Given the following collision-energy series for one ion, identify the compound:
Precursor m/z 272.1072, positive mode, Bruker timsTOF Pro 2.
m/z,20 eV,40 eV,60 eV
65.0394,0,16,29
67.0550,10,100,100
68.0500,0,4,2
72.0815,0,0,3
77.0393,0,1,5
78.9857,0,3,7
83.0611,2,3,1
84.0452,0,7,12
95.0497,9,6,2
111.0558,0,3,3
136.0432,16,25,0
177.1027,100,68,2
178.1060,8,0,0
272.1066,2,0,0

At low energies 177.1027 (C10H13N2O+) dominates the spectrum; 67.0550 (C5H7+) does so at high energies.
1. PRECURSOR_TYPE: [M+H]+
2. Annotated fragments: 177.1027 C10H13N2O+, 136.0432 C4H10NO2S+, 67.0550 C5H7+, 65.0394 C5H5+
3. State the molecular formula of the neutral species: C11H17N3O3S
4. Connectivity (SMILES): CC(C)(NS(C)(=O)=O)c1noc(C2CC=CC2)n1
